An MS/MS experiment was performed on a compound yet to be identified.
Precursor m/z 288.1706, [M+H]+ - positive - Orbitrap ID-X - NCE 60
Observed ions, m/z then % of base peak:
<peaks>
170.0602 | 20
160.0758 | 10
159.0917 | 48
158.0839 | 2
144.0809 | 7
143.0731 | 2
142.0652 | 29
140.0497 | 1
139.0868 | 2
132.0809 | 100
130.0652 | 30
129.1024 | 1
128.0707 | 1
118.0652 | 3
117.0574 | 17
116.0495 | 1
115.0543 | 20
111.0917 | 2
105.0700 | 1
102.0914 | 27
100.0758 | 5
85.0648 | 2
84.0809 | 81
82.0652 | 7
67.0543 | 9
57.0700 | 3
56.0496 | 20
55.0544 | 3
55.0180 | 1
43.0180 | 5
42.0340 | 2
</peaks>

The [M+H]+ assignment implies a neutral mass of 288.1706 - 1.0073 = 287.1633 Da.
Candidate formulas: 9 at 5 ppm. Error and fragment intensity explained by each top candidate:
C16H21N3O2 -0.2 ppm, 100%
C7H23FN7O2P -0.6 ppm, 91%
C9H21N9S -2.6 ppm, 54%
C16H21N3O2 (-0.2 ppm, RDBE 8) gives the best fit to the product ions.
Candidate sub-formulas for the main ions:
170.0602 C11H8NO+, loss of C5H14N2O
159.0917 C10H11N2+, loss of C6H11NO2; tryptophan immonium
142.0652 C10H8N+, loss of C6H14N2O2
132.0809 C9H10N+, loss of C7H12N2O2
130.0652 C9H8N+, loss of C7H14N2O2; indolylmethyl (quinolinium)
115.0543 C9H7+, loss of C7H15N3O2
102.0914 C5H12NO+, loss of C11H10N2O
84.0809 C5H10N+, loss of C11H12N2O2; tetrahydropyridinium (piperidine type)
56.0496 C3H6N+, loss of C13H16N2O2
Structural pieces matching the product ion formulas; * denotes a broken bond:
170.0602 *C(=O)C(*)Cc1c[nH]c2ccccc12
159.0917 *C(N)Cc1c[nH]c2ccccc12
142.0652 *C(*)Cc1c[nH]c2ccccc12
132.0809 *Cc1c[nH]c2ccccc12
Best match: NC(Cc1c[nH]c2ccccc12)C(=O)N1CCCC(O)C1 [C16H21N3O2]
